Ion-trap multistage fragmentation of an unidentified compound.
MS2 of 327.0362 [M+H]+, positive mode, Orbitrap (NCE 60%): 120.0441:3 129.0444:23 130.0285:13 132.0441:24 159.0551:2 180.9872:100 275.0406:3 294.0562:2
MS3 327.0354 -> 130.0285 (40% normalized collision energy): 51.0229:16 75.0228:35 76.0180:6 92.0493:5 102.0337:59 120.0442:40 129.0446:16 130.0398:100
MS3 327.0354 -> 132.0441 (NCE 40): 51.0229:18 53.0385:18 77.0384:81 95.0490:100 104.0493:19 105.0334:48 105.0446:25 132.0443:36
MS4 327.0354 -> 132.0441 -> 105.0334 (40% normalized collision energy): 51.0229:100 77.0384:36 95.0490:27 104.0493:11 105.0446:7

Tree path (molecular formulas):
C17H12ClN2OS+ -(C9H8ClNS)-> C8H4NO+
Formula	C17H11ClN2OS
Smiles	O=c1nc(Cc2csc3ccc(Cl)cc23)[nH]c2ccccc12
